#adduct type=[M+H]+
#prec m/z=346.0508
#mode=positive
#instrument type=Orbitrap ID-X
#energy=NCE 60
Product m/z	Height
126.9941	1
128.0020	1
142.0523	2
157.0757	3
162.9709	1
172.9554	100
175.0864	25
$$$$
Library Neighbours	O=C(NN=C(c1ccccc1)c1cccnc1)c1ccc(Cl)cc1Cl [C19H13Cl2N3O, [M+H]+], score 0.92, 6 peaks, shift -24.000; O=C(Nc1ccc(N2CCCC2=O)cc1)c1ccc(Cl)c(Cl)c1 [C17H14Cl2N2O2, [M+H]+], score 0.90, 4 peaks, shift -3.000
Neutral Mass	345.0436
Formula	C17H13Cl2N3O
Smiles	Cc1cc(C)c2ccc(NC(=O)c3ccc(Cl)cc3Cl)nc2n1
